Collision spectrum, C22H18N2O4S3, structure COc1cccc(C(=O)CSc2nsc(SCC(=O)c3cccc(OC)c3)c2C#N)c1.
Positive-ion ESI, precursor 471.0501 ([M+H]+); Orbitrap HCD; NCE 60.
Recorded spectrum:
121.064:999[C8H9O+] 135.044:961[C8H7O2+] 125.059:749 91.054:435[C7H7+] 95.049:379[C6H7O+] 107.049:165[C7H7O+] 135.055:155 105.044:135 92.025:120[C6H4O+] 105.069:91[C8H9+] 77.038:83[C6H5+] 79.054:70[C6H7+]
